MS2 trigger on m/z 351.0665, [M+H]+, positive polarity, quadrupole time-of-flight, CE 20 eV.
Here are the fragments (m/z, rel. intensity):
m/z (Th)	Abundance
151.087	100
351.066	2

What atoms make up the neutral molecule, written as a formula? C17H16Cl2N2O2. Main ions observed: 151.087 C8H11N2O+. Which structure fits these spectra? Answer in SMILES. O=C(CCc1ccc(Cl)cc1Cl)N1CCCc2cc[nH]c(=O)c21.
